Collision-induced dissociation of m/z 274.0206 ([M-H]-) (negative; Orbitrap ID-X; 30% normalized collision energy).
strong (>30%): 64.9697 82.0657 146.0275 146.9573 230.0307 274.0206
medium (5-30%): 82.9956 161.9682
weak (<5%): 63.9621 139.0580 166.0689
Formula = C10H13NO4S2
Smiles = O=C(O)C1CCN(S(=O)(=O)c2ccsc2)CC1
